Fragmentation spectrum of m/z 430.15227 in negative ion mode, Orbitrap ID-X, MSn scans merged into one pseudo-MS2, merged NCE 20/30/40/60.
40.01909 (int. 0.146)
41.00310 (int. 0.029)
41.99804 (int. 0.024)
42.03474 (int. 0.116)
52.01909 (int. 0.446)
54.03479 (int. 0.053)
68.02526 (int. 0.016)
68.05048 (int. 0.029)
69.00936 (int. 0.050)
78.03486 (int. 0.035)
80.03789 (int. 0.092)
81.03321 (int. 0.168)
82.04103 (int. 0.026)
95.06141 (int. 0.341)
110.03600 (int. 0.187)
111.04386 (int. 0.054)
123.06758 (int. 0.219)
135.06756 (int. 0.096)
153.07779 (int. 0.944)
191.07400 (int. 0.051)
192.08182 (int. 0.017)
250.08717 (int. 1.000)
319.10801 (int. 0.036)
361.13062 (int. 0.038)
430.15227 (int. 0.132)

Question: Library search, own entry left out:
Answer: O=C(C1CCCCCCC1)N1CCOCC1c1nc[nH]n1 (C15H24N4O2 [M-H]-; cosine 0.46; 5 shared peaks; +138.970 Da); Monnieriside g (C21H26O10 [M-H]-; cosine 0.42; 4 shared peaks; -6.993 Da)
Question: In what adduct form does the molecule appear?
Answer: [M-H]-
Question: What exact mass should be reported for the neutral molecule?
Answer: 431.1594
Question: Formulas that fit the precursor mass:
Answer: C23H21N5O4 (+0.4 ppm), C18H30ClF3NO3P (-2.0 ppm), C24H17N9 (-2.7 ppm), C15H26Cl2F3N7 (+3.9 ppm); 86 CHNOPSFCl formulas within 5 ppm
Question: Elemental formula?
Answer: C23H21N5O4
Question: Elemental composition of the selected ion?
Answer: C23H20N5O4-
Question: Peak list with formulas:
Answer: 250.08717 C16H12NO2-; 153.07779 C6H9N4O-; 123.06758 C5H7N4-; 110.03600 C4H4N3O-; 81.03321 C3H3N3-; 52.01909 C3H2N-; 42.03474 C2H4N-; 40.01909 C2H2N-
Question: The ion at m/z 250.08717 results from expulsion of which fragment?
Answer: C7H8N4O2
Question: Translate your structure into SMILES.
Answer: COC(=O)c1cccc(C#Cc2cccc(NC(=O)N3CCn4nnc(CO)c4C3)c2)c1
